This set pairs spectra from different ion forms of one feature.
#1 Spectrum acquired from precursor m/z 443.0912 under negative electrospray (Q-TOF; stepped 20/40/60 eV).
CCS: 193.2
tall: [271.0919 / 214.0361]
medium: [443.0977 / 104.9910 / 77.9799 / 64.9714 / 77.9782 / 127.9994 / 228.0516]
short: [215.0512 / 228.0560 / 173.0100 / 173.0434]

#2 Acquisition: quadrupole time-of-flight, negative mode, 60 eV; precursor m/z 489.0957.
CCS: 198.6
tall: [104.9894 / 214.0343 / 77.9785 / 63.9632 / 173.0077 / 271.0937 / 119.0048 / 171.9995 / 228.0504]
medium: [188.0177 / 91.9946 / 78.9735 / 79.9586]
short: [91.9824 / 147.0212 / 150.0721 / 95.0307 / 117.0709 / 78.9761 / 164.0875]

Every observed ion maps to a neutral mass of 444.0985 from 443.0912 as [M-H]-, 444.0975 from 489.0957 as [M+HCOO]-.
1. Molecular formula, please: C19H22F2N2O4S2
2. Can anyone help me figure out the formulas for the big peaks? from the [M-H]- precursor, 271.0919 C12H16FN2O2S-; 77.9782 CH2O2S-; 64.9714 HO2S-
3. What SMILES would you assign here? CC1CN(S(=O)(=O)Cc2ccc(F)cc2)CCN1S(=O)(=O)Cc1ccc(F)cc1
